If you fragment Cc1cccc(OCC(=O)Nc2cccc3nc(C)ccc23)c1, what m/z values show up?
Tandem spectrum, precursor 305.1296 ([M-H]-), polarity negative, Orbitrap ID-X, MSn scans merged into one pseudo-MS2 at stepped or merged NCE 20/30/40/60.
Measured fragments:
44.998 25
107.050 100 C7H7O-
158.061 47
245.108 22 C17H13N2-
247.124 53 C17H15N2-
